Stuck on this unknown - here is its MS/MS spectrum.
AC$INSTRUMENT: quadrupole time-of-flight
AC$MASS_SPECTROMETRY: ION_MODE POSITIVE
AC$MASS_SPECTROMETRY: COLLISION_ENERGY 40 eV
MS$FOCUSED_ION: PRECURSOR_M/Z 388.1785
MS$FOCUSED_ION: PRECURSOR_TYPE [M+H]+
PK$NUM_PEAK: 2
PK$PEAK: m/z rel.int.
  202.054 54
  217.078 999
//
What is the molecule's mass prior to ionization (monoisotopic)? 387.1707
What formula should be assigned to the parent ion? C19H23FN5O3+
Write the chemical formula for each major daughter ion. 217.078 C12H10FN2O+
Formula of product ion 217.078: C12H10FN2O+
Identify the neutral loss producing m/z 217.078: C7H13N3O2
Molecular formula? C19H22FN5O3
Equivalents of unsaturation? 11
Detected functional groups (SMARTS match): amide; methoxy; benzene ring; pyrazole; aryl fluoride
Compound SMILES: CCc1c(C(=O)N(C)Cc2nc(CCOC)no2)cnn1-c1ccc(F)cc1
